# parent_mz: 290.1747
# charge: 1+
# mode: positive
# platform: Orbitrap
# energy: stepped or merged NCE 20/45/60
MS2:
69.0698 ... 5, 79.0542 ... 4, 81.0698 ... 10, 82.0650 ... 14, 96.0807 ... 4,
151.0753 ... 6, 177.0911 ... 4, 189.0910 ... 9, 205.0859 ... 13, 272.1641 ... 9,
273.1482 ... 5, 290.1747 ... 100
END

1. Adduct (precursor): [M+H]+
2. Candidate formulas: C7H21F2N7O3 (+0.1 ppm), C15H25F2NS (-0.5 ppm), C17H23NO3 (-1.3 ppm), C11H24N5O2P (+2.3 ppm), C10H23N7OS (-3.7 ppm); 8 CHNOPSFCl formulas within 5 ppm
3. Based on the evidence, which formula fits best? C17H23NO3
4. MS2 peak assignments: 272.1641 C17H22NO2+, 205.0859 C12H13O3+, 189.0910 C12H13O2+, 82.0650 C5H8N+, 81.0698 C6H9+
5. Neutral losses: H2O (water) to 272.1641
6. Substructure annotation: ketone, methoxy, secondary amine, benzene ring, piperidine
7. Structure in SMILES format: COc1cc2c(cc1OC)C(=O)C(CC1CCNCC1)C2
